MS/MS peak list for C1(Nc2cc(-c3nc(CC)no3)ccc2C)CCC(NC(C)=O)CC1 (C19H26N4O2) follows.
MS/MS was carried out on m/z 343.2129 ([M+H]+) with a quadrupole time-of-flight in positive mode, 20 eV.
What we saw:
above 30% of base peak: m/z 140.1076 [C8H14NO+]
5-30%: m/z 204.1137 [C11H14N3O+], 284.1764 [C17H22N3O+], 343.2137 [C19H27N4O2+]
below 5%: m/z 81.0706 [C6H9+], 98.0972 [C6H12N+]
Collision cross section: 181.1
